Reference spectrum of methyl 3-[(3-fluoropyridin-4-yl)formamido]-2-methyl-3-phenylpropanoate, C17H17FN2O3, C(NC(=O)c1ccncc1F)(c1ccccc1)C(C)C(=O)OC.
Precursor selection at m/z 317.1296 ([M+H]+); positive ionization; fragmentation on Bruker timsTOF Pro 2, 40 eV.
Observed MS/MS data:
over 30%: 98.0401, 106.0653, 97.0323, 121.0652 | 5 to 30%: 141.0465, 229.0775, 167.0255, 187.0797, 125.0277 | up to 5%: 117.0701, 79.0542, 132.0450
